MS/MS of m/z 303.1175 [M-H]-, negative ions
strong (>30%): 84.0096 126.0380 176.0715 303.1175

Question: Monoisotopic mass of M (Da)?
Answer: 304.1245
Question: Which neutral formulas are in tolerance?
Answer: C16H20N2O2S (+0.7 ppm), C11H23F2O5P (-1.1 ppm), C9H23ClFN4O2P (+5.5 ppm), C13H22Cl2N4 (+8.6 ppm), C18H18F2O2 (-8.9 ppm); 42 CHNOPSFCl formulas within 10 ppm
Question: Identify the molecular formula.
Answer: C16H20N2O2S
Question: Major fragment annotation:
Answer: 176.0715 C10H10NO2-, 126.0380 C6H8NS-, 84.0096 C3H2NO2-
Question: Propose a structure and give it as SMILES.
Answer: c1cccc(CC(CO)NC(=O)c2cnc(C(C)C)s2)c1
Question: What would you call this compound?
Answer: N-(1-hydroxy-3-phenylpropan-2-yl)-2-(propan-2-yl)-1,3-thiazole-5-carboxamide
Question: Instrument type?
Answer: Bruker timsTOF Pro 2
Question: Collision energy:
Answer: 20/40/60 eV combined
Question: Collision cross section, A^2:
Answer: 178.5
